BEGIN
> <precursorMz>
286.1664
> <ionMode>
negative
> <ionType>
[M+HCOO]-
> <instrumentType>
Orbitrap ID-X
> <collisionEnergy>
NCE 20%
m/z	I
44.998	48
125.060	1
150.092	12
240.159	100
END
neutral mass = 241.1678
formula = C13H23NO3
fragments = 240.159 C13H22NO3-; 150.092 C9H12NO-
class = Lipids and lipid-like molecules > Fatty Acyls > Fatty amides
smiles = CC=CC=C(C)C(=O)NC(CO)C(C)(O)CC
